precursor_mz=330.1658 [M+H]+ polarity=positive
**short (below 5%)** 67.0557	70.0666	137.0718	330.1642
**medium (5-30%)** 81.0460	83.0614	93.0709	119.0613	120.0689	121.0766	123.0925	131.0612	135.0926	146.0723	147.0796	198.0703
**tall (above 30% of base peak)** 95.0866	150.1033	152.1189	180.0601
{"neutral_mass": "329.1573", "formula": "C15H24FN3O2S", "fragments": "121.0766 C7H9N2+, 95.0866 C7H11+, 83.0614 C4H7N2+", "smiles": "C1CCN(S(=O)(=O)CC2CCCC2CF)CC1c1ccn[nH]1", "instrument": "Bruker timsTOF Pro 2", "collision_energy": "40 eV"}
